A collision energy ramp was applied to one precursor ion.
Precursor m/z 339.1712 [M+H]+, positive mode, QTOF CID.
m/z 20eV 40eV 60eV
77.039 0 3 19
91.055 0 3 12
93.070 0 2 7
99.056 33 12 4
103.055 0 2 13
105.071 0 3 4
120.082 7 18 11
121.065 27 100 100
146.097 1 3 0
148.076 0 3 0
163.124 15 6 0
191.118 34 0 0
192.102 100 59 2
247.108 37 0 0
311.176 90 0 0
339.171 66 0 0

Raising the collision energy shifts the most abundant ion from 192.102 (C11H14NO2+) to 121.065 (C8H9O+).
1. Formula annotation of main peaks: 311.176 C19H23N2O2+; 247.108 C13H15N2O3+; 192.102 C11H14NO2+; 191.118 C11H15N2O+; 163.124 C10H15N2+; 121.065 C8H9O+; 120.082 C8H10N+; 103.055 C8H7+
2. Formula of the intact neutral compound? C20H22N2O3
3. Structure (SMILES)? Oc1cc(CC(=O)N2CCNC(=O)C2c2cccc(C)c2)ccc1C
